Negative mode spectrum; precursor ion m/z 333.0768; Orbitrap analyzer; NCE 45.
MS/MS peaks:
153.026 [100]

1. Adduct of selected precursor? [M-H]-
2. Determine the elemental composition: C16H10F4N4
3. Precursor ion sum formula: C16H9F4N4-
4. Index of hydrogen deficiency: 12
5. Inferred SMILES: Fc1cc(F)cc(Nc2ccnc(Nc3cc(F)cc(F)c3)n2)c1
